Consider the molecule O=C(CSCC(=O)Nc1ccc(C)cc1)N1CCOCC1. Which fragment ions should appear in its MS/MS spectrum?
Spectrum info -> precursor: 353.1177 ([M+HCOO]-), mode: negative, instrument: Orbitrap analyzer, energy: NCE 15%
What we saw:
# >30%
307.1120
# 5-30%
44.9977 220.0433
